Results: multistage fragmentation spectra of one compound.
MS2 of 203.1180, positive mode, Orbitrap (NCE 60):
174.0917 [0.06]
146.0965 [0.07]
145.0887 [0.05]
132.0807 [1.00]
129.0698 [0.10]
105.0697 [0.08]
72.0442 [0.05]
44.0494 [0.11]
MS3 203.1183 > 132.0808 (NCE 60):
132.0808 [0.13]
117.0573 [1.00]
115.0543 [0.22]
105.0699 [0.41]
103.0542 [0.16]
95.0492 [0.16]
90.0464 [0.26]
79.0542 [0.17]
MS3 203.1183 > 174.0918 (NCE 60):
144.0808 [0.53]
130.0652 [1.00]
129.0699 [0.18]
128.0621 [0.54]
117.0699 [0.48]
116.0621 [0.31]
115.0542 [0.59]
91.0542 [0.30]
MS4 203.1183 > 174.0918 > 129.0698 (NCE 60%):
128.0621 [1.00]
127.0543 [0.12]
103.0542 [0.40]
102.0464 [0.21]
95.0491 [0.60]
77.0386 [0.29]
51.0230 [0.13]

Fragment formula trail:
C12H15N2O+ -(C3H5NO)-> C9H10N+
C12H15N2O+ -(CH3N)-> C11H12NO+ -(CH3NO)-> C10H9+
ADDUCT	[M+H]+
FORMULA	C12H14N2O
SMILES	O=C1CNCC2c3ccccc3CCN12
NAME	L-Praziquanamine
